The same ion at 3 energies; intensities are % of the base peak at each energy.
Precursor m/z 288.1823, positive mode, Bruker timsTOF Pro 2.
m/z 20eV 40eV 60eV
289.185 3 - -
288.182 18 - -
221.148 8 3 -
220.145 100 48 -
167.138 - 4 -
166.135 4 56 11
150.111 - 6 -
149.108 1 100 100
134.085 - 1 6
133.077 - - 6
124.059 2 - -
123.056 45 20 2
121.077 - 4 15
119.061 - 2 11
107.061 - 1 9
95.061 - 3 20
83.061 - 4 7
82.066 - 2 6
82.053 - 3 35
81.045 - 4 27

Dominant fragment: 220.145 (C12H18N3O+) at low energy, 149.108 (C9H13N2+) at high energy.
Adduct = [M+H]+
Fragments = 220.145 C12H18N3O+; 166.135 C9H16N3+; 149.108 C9H13N2+; 123.056 C6H7N2O+; 121.077 C7H9N2+; 119.061 C7H7N2+; 95.061 C5H7N2+; 82.053 C4H6N2+
Formula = C15H21N5O
Smiles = O=C(CCn1cccn1)N1CCC(Cc2ncc[nH]2)CC1
Name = 1-{4-[(1H-imidazol-2-yl)methyl]piperidin-1-yl}-3-(1H-pyrazol-1-yl)propan-1-one
